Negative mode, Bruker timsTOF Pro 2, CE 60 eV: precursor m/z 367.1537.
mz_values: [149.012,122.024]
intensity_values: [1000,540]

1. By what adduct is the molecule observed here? [M-H]-
2. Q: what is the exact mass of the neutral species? 368.1597
3. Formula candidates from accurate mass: C16H33O3PS2 (+0.3 ppm), C18H20N6O3 (+3.5 ppm), C14H26ClFN4O4 (-4.6 ppm), C12H21N10O2P (+6.3 ppm); 75 CHNOPSFCl formulas within 10 ppm
4. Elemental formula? C18H20N6O3
5. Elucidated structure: COc1ccc(NC(=O)CNc2cccc(-n3nnnc3C)c2)cc1OC
